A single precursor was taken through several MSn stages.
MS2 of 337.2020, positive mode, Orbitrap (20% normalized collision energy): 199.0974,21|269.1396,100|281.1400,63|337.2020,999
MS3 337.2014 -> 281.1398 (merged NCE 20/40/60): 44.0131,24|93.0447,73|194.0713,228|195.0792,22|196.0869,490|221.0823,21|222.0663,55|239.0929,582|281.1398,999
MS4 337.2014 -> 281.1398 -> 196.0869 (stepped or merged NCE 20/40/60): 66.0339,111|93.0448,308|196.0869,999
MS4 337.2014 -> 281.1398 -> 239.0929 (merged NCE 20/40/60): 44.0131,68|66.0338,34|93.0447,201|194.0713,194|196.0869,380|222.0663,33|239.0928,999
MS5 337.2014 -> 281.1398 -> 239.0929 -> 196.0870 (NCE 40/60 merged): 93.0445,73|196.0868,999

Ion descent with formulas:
C20H25N4O+ -(C4H8)-> C16H17N4O+ -(C4H7NO)-> C12H10N3+
C20H25N4O+ -(C4H8)-> C16H17N4O+ -(C3H6)-> C13H11N4O+ -(CHNO)-> C12H10N3+
Q: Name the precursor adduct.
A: [M+H]+
Q: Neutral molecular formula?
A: C20H24N4O
Q: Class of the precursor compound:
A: Quinolines and derivatives / Aminoquinolines and derivatives
Q: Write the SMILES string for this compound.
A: CCCc1nc(-c2cc3ccc(C)cc3nc2NC2CCCC2)no1
